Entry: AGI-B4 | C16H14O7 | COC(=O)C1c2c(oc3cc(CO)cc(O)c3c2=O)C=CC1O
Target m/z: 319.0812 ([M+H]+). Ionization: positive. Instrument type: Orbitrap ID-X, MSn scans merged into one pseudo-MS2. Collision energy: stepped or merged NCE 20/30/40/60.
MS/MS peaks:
**above 30% of base peak** 259.0601 [C14H11O5+]
**5-30%** 213.0548 [C13H9O3+] 229.0497 [C13H9O4+] 151.0753 241.0496 [C14H9O4+] 287.0555 [C15H11O6+] 157.0648 [C11H9O+] 242.0574 [C14H10O4+] 135.0440
**below 5%** 128.0620 185.0598 [C12H9O2+] 129.0698 193.0860 212.0469 [C13H8O3+] 319.0809 [C16H15O7+] 231.0653 [C13H11O4+] 139.0542 257.0808 [C15H13O4+]
